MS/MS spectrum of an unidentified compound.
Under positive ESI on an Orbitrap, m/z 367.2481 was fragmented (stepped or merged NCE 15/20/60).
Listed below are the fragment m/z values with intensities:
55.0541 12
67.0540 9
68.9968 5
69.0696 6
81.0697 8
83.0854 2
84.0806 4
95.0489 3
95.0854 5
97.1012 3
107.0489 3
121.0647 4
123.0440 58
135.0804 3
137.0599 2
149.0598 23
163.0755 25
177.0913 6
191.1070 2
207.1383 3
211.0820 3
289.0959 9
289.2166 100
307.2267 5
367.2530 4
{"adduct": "[M+H]+", "neutral_mass": "366.2406", "precursor_ion": "C21H35O5+", "fragments": "289.2166 C19H29O2+; 163.0755 C10H11O2+; 149.0598 C9H9O2+; 123.0440 C7H7O2+; 55.0541 C4H7+", "formula": "C21H34O5", "rdbe": "5", "class": "Fatty Acyls / Fatty alcohols", "groups": "ester; phenol; alcohol; benzene ring; long alkyl chain", "smiles": "C(CCCCCCCC(C)O)CC(Cc1cc(O)cc(O)c1)OC(C)=O"}
